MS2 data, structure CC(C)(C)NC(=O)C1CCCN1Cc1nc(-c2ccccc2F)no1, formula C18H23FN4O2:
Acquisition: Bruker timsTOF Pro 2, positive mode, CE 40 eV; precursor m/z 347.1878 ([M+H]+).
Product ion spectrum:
Big peaks (> 30 %)	70.0652 [C4H8N+]	86.0965 [C5H12N+]	127.0872 [C6H11N2O+]	183.1499 [C10H19N2O+]
Mid-size peaks (5–30 %)	82.0653 [C5H8N+]	97.0765 [C5H9N2+]	149.0515 [C8H6FN2+]	218.1093 [C12H13FN3+]
